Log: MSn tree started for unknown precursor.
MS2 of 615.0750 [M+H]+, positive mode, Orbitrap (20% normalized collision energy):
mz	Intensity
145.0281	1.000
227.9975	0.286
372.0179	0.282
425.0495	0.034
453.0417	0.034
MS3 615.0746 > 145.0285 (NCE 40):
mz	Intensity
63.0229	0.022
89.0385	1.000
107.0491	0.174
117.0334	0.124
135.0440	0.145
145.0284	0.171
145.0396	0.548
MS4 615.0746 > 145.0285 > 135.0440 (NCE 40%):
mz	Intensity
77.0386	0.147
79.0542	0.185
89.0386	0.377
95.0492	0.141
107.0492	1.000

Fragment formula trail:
C29H25Cl2N2O7S+ -(C20H20Cl2N2O5S)-> C9H5O2+
FORMULA	C29H24Cl2N2O7S
SMILES	CS(=O)(=O)c1cccc(CC(NC(=O)c2c(Cl)cc3c(c2Cl)CCN(C(=O)c2ccc4ccoc4c2)C3)C(=O)O)c1
NAME	Lifitegrast
